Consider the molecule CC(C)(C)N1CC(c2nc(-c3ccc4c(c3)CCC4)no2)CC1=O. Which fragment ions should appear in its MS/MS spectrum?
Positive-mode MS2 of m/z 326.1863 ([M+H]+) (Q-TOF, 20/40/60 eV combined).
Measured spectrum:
84.045	32	C4H6NO+
91.055	6	C7H7+
94.030	2	C5H4NO+
112.040	21
115.055	14	C9H7+
117.071	16	C9H9+
131.061	2	C8H7N2+
132.081	3
159.093	100	C10H11N2+
161.105	2
171.093	2	C11H11N2+
213.103	6	C13H13N2O+
225.103	12	C14H13N2O+
241.098	5	C14H13N2O2+
253.097	4	C15H13N2O2+
270.124	74	C15H16N3O2+
326.187	6	C19H24N3O2+
